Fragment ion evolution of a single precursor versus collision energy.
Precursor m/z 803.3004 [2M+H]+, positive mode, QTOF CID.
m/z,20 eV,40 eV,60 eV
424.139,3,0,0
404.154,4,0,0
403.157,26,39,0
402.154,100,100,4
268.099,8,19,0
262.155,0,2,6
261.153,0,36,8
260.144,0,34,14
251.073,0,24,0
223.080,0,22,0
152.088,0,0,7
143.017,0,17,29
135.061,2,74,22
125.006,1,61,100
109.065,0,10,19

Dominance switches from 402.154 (C22H25FNO3S+) to 125.006 (C6H5OS+) across the collision energy range.
Fragments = 402.154 C22H25FNO3S+, 135.061 C9H8F+, 125.006 C6H5OS+, 109.065 C7H9O+
Formula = C22H24FNO3S
Smiles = O=C(NC1CC1c1cccc(F)c1)C1(S(=O)(=O)c2ccccc2)CCCCC1
